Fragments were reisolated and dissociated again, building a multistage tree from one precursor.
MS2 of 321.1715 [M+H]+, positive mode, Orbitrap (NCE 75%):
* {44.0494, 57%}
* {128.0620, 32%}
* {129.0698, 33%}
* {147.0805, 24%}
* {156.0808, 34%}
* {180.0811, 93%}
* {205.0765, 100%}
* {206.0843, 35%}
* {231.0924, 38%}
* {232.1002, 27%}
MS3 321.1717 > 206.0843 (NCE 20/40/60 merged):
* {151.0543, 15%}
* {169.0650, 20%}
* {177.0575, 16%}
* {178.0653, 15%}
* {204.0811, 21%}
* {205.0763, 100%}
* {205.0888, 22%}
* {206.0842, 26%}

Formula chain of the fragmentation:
C19H21N4O+ -(C5H11N2O)-> C14H10N2+
{"formula": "C19H20N4O", "smiles": "NC(=O)c1cccc2cn(-c3ccc(C4CCCNC4)cc3)nc12", "name": "Niraparib"}
